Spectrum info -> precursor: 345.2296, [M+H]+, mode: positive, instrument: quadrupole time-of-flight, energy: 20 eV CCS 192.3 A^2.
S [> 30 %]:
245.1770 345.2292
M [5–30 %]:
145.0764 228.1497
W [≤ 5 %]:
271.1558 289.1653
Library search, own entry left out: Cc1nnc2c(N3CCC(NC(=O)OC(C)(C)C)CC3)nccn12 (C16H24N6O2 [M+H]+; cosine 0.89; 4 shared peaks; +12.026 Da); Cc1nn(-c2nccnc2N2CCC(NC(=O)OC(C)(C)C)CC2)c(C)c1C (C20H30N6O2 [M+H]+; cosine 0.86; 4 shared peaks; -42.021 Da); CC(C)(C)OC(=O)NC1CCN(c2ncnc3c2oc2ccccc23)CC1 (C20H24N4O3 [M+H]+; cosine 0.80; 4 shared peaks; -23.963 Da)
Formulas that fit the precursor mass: C16H29FN4O3 (-0.1 ppm), C18H33ClN2O2 (-2.1 ppm), C10H30FN8O2P (+2.9 ppm), C19H28N4O2 (+3.2 ppm), C14H29ClN8 (+5.7 ppm); 21 CHNOPSFCl formulas within 10 ppm
Determine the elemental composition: C19H28N4O2
Inferred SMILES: Cc1ccc2nc(CN3CCC(NC(=O)OC(C)(C)C)CC3)cn2c1
